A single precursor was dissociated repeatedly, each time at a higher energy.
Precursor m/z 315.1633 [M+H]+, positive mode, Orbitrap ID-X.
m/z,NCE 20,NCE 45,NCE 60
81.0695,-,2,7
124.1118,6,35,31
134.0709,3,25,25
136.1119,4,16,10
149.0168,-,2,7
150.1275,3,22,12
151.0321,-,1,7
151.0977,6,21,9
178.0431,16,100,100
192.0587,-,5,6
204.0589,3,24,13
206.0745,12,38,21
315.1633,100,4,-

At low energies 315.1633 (C17H23N4S+) dominates the spectrum; 178.0431 (C8H8N3S+) does so at high energies.
Question: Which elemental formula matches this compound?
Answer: C17H22N4S
Question: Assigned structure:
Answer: Cc1csc2c(N3CC(N4CC5CCCC5C4)C3)ncnc12
